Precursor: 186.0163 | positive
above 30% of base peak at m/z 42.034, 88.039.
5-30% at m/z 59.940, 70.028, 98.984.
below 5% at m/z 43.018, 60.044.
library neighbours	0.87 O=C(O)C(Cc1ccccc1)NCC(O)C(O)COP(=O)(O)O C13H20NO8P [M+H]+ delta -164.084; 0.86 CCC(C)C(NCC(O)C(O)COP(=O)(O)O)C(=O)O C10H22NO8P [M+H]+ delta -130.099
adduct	[M+H]+
neutral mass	185.0089
formula	C3H8NO6P
fragments	98.984 H4O4P+, 88.039 C3H6NO2+, 70.028 C3H4NO+, 43.018 C2H3O+, 42.034 C2H4N+
np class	Amino acids and Peptides > Small peptides
smiles	NC(COP(=O)(O)O)C(=O)O
name	dl-O-Phosphoserine
instrument	Orbitrap ID-X
collision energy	NCE 60
